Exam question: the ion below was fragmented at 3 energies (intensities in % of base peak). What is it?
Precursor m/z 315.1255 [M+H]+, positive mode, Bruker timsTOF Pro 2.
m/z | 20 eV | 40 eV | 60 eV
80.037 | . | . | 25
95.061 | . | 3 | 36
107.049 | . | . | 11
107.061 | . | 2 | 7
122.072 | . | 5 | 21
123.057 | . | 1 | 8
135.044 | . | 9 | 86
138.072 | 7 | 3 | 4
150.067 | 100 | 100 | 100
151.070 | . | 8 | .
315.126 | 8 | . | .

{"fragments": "80.037 C4H4N2+", "formula": "C16H15FN4O2", "smiles": "c1(CC)ncc(NC(=O)C(=O)N2CCc3cccc(F)c32)cn1"}
